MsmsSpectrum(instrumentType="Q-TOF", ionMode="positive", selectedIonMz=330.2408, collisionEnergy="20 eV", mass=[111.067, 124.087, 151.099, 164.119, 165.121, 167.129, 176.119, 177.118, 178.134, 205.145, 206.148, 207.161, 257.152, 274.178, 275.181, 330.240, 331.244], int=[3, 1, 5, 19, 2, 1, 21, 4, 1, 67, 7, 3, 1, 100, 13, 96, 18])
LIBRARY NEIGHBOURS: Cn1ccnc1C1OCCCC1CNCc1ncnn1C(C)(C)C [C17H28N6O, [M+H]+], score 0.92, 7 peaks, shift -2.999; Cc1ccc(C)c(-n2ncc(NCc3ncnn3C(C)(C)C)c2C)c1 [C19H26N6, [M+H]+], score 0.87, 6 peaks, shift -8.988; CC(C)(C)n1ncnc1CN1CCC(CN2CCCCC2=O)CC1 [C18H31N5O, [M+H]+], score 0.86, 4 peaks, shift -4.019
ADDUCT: [M+H]+
NEUTRAL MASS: 329.2328
CANDIDATE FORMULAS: C14H28FN7O (-1.3 ppm), C17H27N7 (+2.2 ppm), C16H32ClN5 (-3.3 ppm), C14H31N7S (-8.0 ppm); 10 CHNOPSFCl formulas within 10 ppm
FORMULA: C17H27N7
GROUPS: tertiary amine; pyrrolidine
SMILES: CN(C)c1ccc(C2CCCN2Cc2ncnn2C(C)(C)C)nn1
